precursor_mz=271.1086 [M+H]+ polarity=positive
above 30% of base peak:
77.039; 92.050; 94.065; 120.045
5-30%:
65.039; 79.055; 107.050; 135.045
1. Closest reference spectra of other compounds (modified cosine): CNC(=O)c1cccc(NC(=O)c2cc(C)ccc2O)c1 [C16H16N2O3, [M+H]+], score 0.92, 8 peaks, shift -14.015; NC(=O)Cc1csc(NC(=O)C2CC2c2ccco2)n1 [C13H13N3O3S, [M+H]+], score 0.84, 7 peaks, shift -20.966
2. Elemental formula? C15H14N2O3
3. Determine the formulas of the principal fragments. 120.045 C7H6NO+; 107.050 C7H7O+; 94.065 C6H8N+; 92.050 C6H6N+; 77.039 C6H5+
4. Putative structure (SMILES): c1cc(C(N)=O)ccc1NC(=O)c1cc(C)ccc1O
5. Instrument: Bruker timsTOF Pro 2
6. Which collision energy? 60 eV
7. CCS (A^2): 167.9
